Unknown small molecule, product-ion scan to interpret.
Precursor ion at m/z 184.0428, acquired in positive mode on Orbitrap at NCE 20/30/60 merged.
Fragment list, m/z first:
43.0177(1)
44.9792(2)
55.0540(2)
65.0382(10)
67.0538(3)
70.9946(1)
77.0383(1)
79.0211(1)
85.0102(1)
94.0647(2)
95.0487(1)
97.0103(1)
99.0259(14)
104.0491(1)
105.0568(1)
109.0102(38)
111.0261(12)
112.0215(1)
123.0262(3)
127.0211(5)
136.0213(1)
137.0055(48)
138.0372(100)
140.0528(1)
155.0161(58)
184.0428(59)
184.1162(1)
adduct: [M+H]+
formula: C8H9NO2S
smiles: O=C(O)C1NCCc2sccc21
